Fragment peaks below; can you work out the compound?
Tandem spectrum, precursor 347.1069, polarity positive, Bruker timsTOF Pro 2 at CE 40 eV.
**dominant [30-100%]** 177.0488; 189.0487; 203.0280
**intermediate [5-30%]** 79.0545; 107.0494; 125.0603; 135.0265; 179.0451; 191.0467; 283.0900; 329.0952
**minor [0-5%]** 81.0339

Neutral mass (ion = [M+H]+): 347.1069 - 1.0073 = 346.0996 Da.
Mass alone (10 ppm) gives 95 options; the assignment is C17H18N2O4S, error +2.6 ppm, RDBE 10.
Key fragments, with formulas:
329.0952 C17H17N2O3S+, loss of water (H2O)
283.0900 C16H15N2OS+, loss of CH4O3
203.0280 C10H7N2OS+, loss of C7H12O3
189.0487 C10H9N2S+, loss of C7H10O4
177.0488 C9H9N2S+, loss of C8H10O4
125.0603 C7H9O2+, loss of C10H10N2O2S
79.0545 C6H7+, loss of C11H12N2O4S
Candidate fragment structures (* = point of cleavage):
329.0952 *C(=O)CCC1CC(C(=O)Nc2nc(-c3ccccc3)cs2)CO1
203.0280 *C(=O)Nc1nc(-c2ccccc2)cs1
177.0488 *Nc1nc(-c2ccccc2)cs1
79.0545 *c1ccccc1
Formula C17H18N2O4S - structure O=C(O)CCC1CC(C(=O)Nc2nc(-c3ccccc3)cs2)CO1.
